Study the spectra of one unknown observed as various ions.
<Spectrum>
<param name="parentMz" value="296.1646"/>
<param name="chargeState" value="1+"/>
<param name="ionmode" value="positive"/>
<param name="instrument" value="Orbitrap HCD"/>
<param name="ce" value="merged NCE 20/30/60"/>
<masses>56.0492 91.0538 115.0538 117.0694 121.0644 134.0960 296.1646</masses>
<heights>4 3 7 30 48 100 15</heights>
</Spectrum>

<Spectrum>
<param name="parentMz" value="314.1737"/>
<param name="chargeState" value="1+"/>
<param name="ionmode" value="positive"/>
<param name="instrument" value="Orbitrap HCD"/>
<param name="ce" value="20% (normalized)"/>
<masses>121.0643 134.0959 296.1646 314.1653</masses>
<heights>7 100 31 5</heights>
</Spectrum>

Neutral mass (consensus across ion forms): 313.1679 from 296.1646 as [M+H-H2O]+, 313.1664 from 314.1737 as [M+H]+
Formula	C19H23NO3
Fragments	from the [M+H]+ precursor, 296.1646 C19H22NO2+, 134.0959 C9H12N+, 121.0643 C8H9O+
Smiles	COc1ccc(CCC(=O)NCC(C)(O)c2ccccc2)cc1
